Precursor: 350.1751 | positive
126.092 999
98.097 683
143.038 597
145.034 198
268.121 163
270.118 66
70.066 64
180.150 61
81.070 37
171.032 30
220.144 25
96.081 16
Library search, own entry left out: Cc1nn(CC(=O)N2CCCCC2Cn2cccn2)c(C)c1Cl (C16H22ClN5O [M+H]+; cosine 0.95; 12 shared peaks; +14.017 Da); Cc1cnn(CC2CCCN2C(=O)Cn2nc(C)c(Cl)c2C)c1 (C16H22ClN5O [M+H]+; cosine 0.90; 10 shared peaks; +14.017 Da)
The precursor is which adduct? [M+H]+
Candidate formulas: C14H24F5NO3 (+0.5 ppm), C14H27N3O5S (+2.0 ppm), C17H24ClN5O (+2.5 ppm), C12H24ClF4N5 (+6.3 ppm), C18H27N3S2 (+9.1 ppm); 46 CHNOPSFCl formulas within 10 ppm
Which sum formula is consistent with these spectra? C17H24ClN5O
Product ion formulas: 268.121 C13H19ClN3O+; 180.150 C10H18N3+; 143.038 C6H8ClN2+; 126.092 C7H12NO+; 98.097 C6H12N+; 81.070 C6H9+; 70.066 C4H8N+
Double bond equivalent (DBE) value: 8
Moieties: amide; piperidine; pyrazole; aryl chloride
Write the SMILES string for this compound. Cc1cnn(CC2CCCCN2C(=O)Cn2nc(C)c(Cl)c2C)c1
Instrument: Bruker timsTOF Pro 2
CE: 40 eV
Collision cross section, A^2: 180.0
